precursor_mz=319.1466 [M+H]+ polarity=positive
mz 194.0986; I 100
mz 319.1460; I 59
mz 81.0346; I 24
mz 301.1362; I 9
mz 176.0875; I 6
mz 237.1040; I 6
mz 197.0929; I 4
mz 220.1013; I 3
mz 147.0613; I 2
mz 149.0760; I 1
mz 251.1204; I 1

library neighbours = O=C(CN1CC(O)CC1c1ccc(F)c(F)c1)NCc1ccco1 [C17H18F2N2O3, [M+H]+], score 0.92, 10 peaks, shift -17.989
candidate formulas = C11H21F3N2O5 (-2.9 ppm), C17H19FN2O3 (+4.3 ppm), C13H25ClF2O4 (-5.1 ppm), C20H18N2O2 (+7.8 ppm); 47 CHNOPSFCl formulas within 10 ppm
formula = C17H19FN2O3
precursor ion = C17H20FN2O3+
fragments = 301.1362 C17H18FN2O2+; 237.1040 C12H14FN2O2+; 220.1013 C12H13FN2O+; 197.0929 C9H13N2O3+; 194.0986 C11H13FNO+; 176.0875 C11H11FN+
smiles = C1C(O)CC(c2cccc(F)c2)N1CC(=O)NCc1ccco1
name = 2-[2-(3-fluorophenyl)-4-hydroxypyrrolidin-1-yl]-N-[(furan-2-yl)methyl]acetamide
instrument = Bruker timsTOF Pro 2
collision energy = 20 eV
